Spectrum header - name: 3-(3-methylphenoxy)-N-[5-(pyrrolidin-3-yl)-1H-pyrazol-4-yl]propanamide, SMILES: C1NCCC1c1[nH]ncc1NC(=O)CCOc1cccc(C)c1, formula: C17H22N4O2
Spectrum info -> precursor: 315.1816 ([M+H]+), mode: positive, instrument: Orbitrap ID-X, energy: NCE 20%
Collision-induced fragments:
- above 30% of base peak: 315.181 [C17H23N4O2+]
- 5-30%: 153.113 [C7H13N4+]	207.124 [C10H15N4O+]
- below 5%: 124.087 [C6H10N3+]	189.114 [C10H13N4+]	286.155 [C16H20N3O2+]
